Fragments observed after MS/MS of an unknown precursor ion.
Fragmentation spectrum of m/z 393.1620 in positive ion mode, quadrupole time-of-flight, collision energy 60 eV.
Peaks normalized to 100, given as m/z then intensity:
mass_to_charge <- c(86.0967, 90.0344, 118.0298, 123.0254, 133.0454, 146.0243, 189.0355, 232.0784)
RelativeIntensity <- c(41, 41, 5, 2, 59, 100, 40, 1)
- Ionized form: [M+H]+
- Based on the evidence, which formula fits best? C23H21FN2O3
- Which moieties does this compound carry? amide; benzene ring; piperidine; furan; aryl fluoride
- Tentative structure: O=C(Nc1ccccc1C(=O)N1CCCCC1)c1ccc(-c2ccccc2F)o1
